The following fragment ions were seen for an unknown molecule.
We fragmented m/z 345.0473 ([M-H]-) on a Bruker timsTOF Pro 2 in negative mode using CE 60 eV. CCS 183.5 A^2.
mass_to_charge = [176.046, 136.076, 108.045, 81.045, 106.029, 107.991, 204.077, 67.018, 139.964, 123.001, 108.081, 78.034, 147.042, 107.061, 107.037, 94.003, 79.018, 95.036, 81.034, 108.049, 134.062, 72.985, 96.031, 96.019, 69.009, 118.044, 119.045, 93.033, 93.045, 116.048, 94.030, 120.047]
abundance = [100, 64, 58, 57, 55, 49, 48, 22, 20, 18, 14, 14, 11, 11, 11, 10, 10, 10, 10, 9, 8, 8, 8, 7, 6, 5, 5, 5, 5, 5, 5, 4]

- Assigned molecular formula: C15H14N4O2S2
- Tentative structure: O=C(Nc1nnc(-c2ccsc2)s1)N(Cc1ccoc1)C1CC1
